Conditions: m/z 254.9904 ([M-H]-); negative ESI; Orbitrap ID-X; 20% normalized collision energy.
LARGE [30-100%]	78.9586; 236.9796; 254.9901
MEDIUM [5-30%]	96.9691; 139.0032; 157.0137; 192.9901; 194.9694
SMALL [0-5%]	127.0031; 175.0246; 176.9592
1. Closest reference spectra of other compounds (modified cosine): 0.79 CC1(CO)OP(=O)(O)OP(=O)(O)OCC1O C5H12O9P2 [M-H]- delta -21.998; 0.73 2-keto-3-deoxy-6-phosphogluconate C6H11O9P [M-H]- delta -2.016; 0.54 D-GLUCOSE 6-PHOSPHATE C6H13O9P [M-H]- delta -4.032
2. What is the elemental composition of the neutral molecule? C6H9O9P
3. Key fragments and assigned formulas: 236.9796 C6H6O8P-; 192.9901 C5H6O6P-; 157.0137 C6H5O5-; 96.9691 H2O4P-; 78.9586 O3P-
4. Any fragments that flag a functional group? 96.9691 = dihydrogen phosphate, 78.9586 = metaphosphate
5. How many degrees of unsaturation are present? 3
6. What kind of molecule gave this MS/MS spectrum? Dihydrofurans / Furanones
7. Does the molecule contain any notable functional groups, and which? lactone, alcohol, phosphate
8. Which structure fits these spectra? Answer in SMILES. O=C1OC(C(O)CO)C(O)=C1OP(=O)(O)O
9. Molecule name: L-Ascorbic acid 2-phosphate
